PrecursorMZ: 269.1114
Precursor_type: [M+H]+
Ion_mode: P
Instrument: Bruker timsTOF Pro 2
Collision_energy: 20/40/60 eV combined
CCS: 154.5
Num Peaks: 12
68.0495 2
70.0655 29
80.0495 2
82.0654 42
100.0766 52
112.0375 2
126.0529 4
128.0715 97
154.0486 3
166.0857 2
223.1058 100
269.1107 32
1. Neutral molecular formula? C10H15F3N2O3
2. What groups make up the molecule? carboxylic acid; amide; tertiary amine; pyrrolidine; trifluoromethyl
3. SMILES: CN(CC(F)(F)F)C(=O)CN1CCCC1C(=O)O
